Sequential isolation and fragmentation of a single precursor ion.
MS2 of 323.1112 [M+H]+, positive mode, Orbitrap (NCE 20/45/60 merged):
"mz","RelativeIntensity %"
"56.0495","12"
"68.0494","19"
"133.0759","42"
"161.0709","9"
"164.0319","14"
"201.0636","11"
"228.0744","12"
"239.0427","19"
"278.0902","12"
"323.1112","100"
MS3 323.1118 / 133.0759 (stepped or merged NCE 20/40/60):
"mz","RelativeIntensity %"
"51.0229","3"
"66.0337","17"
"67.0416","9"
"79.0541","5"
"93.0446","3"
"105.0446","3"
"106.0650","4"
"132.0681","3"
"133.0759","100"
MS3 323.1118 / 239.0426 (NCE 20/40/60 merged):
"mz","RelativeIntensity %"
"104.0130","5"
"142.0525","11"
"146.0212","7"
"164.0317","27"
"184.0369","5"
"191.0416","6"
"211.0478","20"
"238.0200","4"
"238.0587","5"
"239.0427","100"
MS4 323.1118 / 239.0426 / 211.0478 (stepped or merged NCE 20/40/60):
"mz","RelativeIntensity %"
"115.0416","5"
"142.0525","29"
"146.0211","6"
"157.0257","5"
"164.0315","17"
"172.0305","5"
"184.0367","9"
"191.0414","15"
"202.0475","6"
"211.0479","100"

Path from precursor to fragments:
C15H14F3N4O+, minus C7H5F3N2O gives C8H9N2+
Composition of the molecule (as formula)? C15H13F3N4O. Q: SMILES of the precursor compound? C1CC1c1nc2c(c(=O)[nH]1)CN(c1ccc(C(F)(F)F)cn1)C2.
